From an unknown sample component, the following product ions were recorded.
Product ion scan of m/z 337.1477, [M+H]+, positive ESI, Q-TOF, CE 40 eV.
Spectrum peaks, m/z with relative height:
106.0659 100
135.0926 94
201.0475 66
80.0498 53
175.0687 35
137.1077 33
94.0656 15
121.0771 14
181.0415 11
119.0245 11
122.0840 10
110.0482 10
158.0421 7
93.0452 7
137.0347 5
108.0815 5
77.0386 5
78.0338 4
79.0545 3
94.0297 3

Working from [M+H]+: M = 337.1477 - 1.0073 = 336.1404 Da.
Candidates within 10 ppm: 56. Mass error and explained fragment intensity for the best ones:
C9H18F2N10S -0.1 ppm, 99%
C17H22FN2O2P +0.4 ppm, 100%
C16H18F2N4O2 +1.9 ppm, 100%
C11H19ClF2N8 +4.5 ppm, 100%
C9H15F3N10O +6.5 ppm, 100%
Equal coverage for C16H18F2N4O2 and C11H19ClF2N8 in the MS/MS; the formula we report is C16H18F2N4O2 (+1.9 ppm, RDBE 9).
Consistent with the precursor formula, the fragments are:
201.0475 C8H7F2N2O2+, loss of C8H12N2
175.0687 C7H9F2N2O+, loss of C9H10N2O
137.1077 C8H13N2+, loss of C8H6F2N2O2
94.0656 C6H8N+, loss of C10H11F2N3O2
80.0498 C5H6N+, loss of C11H13F2N3O2
So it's CC(c1ccncc1)N(C)C(=O)Nc1cccc(OCC(F)F)n1, which fits C16H18F2N4O2.
